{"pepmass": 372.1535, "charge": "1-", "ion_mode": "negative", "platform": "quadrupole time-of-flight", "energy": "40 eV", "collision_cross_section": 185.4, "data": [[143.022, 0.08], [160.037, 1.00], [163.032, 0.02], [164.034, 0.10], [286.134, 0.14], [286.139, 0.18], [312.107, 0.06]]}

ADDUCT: [M+HCOO]-
FORMULA: C16H20F3N3O
FRAGMENTS: 286.134 C16H17FN3O-, 160.037 C7H5F3N-
SMILES: C1C(N)C12CCC(NC(=O)Cc1cnccc1C(F)(F)F)CC2
NAME: N-{1-aminospiro[2.5]octan-6-yl}-2-[4-(trifluoromethyl)pyridin-3-yl]acetamide
